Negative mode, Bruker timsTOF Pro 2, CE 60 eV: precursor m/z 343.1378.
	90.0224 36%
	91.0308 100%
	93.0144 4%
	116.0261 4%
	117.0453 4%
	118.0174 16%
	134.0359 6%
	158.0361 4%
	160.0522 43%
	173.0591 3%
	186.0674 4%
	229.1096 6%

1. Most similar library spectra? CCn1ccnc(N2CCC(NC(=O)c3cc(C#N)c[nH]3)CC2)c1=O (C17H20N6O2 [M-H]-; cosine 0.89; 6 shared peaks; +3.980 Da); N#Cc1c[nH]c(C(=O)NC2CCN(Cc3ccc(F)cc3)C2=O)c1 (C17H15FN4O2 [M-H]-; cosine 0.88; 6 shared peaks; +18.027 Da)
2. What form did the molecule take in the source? [M-H]-
3. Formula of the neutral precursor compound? C18H18F2N4O
4. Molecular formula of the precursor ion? C18H17F2N4O-
5. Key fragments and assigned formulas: 229.1096 C12H13N4O-, 160.0522 C8H6N3O-, 134.0359 C6H4N3O-, 118.0174 C6H2N2O-, 90.0224 C5H2N2-
6. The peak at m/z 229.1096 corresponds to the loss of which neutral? C6H4F2
7. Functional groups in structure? amide; tertiary amine; nitrile; benzene ring; piperidine; aryl fluoride
8. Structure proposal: N#Cc1c[nH]c(C(=O)NC2CCCN(Cc3c(F)cccc3F)C2)c1
9. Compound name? 4-cyano-N-{1-[(2,6-difluorophenyl)methyl]piperidin-3-yl}-1H-pyrrole-2-carboxamide
